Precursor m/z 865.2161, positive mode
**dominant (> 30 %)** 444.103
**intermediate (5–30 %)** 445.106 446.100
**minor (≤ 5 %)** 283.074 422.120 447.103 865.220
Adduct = [2M+Na]+
Neutral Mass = 421.1130
Formula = C19H23N3O4S2
Smiles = CSc1ccccc1NC(=O)CN(C)C(=O)c1cccc(S(=O)(=O)N(C)C)c1
Instrument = Bruker timsTOF Pro 2
Collision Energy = 20 eV
Ccs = 275.2
